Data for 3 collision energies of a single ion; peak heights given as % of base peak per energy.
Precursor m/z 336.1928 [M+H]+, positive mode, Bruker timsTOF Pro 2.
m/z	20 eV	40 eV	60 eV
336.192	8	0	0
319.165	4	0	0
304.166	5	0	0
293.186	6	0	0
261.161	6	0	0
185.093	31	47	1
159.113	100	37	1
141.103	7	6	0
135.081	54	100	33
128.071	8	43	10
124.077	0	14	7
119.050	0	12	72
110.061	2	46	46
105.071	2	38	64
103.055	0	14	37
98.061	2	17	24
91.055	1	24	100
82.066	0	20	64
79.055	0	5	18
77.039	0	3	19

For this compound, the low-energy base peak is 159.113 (C7H15N2O2+) and the high-energy base peak is 91.055 (C7H7+).
Composition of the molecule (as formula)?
C17H25N3O4
What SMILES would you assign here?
CNC(=O)CC1CN(C(=O)NCc2ccc(COC)cc2)CC1O
